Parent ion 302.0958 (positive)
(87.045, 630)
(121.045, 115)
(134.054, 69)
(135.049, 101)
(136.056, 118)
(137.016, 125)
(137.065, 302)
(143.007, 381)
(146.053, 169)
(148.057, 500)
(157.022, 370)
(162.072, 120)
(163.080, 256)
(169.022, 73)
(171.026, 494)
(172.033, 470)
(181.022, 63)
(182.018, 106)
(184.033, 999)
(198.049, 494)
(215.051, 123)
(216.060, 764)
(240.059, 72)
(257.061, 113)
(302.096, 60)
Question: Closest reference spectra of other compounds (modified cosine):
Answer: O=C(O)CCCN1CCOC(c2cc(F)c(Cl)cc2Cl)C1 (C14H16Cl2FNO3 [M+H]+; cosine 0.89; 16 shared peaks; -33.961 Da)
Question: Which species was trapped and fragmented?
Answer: [M+H]+
Question: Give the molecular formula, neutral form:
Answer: C14H17ClFNO3
Question: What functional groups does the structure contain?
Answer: carboxylic acid; tertiary amine; benzene ring; morpholine; aryl fluoride; aryl chloride
Question: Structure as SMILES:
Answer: O=C(O)CCCN1CCOC(c2ccc(F)c(Cl)c2)C1
Question: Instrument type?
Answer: Bruker timsTOF Pro 2
Question: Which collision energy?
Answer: 40 eV
Question: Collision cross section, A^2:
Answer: 170.1
